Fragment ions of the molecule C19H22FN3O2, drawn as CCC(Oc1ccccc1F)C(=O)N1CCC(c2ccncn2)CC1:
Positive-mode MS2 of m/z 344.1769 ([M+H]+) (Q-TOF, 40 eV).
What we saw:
97.0453 : 5 = C6H6F+
107.0610 : 21
111.0247 : 11 = C6H4FO+
118.0535 : 5
119.0613 : 20
120.0688 : 16
120.0817 : 8
121.0773 : 31
125.0406 : 46 = C7H6FO+
132.0689 : 10
133.0767 : 5
135.0803 : 9 = C9H11O+
147.0925 : 100
148.0916 : 14
153.0718 : 41 = C9H10FO+
162.1038 : 17
164.1193 : 39
190.0985 : 27
204.1501 : 20
218.1296 : 16
Ion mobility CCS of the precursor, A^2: 180.4
